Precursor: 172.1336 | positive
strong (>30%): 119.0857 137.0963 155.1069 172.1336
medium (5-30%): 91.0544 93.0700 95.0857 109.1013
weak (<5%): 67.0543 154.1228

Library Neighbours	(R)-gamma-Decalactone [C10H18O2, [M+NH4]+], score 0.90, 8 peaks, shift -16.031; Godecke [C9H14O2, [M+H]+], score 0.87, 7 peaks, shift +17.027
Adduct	[M+H]+
Neutral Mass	171.1259
Formula	C9H17NO2
Precursor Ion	C9H18NO2+
Fragments	155.1069 C9H15O2+, 154.1228 C9H16NO+, 137.0963 C9H13O+, 119.0857 C9H11+, 109.1013 C8H13+, 95.0857 C7H11+, 93.0700 C7H9+, 91.0544 C7H7+
Groups	carboxylic acid, primary amine
Name	3-(2-aminocyclohexyl)propanoic acid
Smiles	NC1CCCCC1CCC(=O)O
Instrument	Orbitrap ID-X
Collision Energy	NCE 20
